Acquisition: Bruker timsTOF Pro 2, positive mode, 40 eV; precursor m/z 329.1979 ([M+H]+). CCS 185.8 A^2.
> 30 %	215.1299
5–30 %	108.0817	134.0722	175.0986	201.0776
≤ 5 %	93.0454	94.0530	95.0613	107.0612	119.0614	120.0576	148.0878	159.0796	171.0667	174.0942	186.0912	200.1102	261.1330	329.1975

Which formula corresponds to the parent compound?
C18H24N4O2
Structural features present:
amide, pyridine, pyrazole
Molecular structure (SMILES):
CCC(OC1CCCC1)C(=O)Nc1cc(C)nn1-c1ccncc1
